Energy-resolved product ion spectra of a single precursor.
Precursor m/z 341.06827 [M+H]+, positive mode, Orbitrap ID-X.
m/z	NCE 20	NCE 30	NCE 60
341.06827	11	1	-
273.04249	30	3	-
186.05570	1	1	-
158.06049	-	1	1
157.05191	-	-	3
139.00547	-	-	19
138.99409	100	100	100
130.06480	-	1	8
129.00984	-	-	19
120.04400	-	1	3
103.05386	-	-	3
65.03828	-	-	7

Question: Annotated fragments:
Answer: 273.04249 C14H10ClN2O2+, 138.99409 C7H4ClO+
Question: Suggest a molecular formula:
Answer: C18H13ClN2O3
Question: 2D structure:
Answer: c1ccc(Cl)cc1C(=O)N1N=C(c2ccco2)CC1c1ccco1
